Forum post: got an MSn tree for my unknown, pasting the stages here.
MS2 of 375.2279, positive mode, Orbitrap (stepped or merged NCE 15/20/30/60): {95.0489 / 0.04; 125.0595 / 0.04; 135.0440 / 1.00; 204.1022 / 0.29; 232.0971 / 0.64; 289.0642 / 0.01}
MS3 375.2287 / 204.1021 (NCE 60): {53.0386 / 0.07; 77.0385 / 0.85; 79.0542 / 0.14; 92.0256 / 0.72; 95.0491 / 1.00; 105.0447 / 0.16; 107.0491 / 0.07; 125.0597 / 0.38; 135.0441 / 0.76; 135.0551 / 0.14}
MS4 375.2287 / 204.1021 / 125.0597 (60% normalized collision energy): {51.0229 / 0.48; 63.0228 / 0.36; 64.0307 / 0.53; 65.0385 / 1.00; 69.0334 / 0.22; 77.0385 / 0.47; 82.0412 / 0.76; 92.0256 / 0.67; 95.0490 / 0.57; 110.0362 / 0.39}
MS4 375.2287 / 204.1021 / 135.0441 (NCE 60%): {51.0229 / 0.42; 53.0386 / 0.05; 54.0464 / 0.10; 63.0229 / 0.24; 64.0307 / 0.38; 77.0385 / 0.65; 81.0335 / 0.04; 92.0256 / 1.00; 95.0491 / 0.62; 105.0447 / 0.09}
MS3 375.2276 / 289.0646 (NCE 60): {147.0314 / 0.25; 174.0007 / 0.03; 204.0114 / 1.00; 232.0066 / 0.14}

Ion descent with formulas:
C21H31N2O4+, minus C9H17NO2 gives C12H14NO2+, minus C5H5N gives C7H9O2+
C21H31N2O4+, minus C9H17NO2 gives C12H14NO2+, minus C4H7N gives C8H7O2+
Q: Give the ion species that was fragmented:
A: [M+H]+
Q: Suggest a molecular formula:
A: C21H30N2O4
Q: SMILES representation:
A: COc1ccc(C(=O)N2CCCC2C(=O)NCC2CCOC2C(C)C)cc1
